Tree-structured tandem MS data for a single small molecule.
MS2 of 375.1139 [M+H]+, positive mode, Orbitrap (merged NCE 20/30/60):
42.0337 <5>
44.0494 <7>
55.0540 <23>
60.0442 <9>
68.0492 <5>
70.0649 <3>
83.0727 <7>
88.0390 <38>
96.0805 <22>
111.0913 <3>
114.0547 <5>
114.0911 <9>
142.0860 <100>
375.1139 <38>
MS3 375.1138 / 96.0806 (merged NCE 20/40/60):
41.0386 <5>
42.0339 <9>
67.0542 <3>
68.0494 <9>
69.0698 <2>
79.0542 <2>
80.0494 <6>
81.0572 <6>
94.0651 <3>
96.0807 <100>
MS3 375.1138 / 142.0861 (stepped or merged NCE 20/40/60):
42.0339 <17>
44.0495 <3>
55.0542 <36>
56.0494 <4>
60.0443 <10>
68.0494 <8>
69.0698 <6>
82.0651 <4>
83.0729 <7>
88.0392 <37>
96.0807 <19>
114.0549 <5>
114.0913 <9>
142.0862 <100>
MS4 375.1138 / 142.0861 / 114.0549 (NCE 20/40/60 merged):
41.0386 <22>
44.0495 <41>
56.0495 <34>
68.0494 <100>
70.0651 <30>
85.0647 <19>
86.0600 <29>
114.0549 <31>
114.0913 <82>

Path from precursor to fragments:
C16H24ClN2O4S+, minus C10H14ClNO4S gives C6H10N+
C16H24ClN2O4S+, minus C9H12ClNO2S gives C7H12NO2+, minus C2H4 gives C5H8NO2+
formula	C16H23ClN2O4S
smiles	CC(C)c1ccc(Cl)c(S(=O)(=O)NC2CCN(CC(=O)O)CC2)c1
